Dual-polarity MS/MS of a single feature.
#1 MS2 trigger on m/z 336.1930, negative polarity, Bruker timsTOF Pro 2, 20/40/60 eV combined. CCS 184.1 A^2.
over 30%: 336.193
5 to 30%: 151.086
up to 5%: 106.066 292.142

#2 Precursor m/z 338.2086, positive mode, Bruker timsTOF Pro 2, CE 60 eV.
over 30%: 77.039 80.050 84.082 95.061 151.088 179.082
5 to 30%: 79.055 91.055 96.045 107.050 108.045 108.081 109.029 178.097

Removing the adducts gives 337.2003 from 336.1930 as [M-H]-, 337.2013 from 338.2086 as [M+H]+.
{"formula": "C17H27N3O4", "fragments": "from the [M-H]- precursor, 151.086 C8H11N2O-", "smiles": "CCc1n[nH]c(=O)c(C(=O)N2CC(COC)OC(C)(C)C2)c1CC"}
